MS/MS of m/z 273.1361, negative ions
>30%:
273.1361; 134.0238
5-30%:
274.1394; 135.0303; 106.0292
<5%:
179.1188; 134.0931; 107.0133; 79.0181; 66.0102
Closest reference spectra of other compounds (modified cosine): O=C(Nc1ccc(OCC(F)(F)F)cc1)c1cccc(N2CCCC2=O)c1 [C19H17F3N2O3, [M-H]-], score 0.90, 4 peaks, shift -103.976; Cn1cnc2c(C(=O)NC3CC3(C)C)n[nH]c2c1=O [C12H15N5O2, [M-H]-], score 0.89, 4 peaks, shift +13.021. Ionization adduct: [M-H]-. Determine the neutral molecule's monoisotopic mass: 274.1430. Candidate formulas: C14H18N4O2 (+1.5 ppm), C14H26OS2 (+3.2 ppm), C12H23N2O3P (-4.6 ppm), C9H18F4N4O (+6.2 ppm), C13H22O6 (+6.3 ppm); 12 CHNOPSFCl formulas within 10 ppm. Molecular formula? C14H18N4O2. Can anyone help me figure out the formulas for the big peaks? 179.1188 C10H15N2O-; 106.0292 C6H4NO-. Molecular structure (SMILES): O=c1cnc(-c2noc(CCCC3CCCC3)n2)c[nH]1. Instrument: Bruker timsTOF Pro 2. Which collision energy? stepped 20/40/60 eV. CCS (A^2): 172.9.
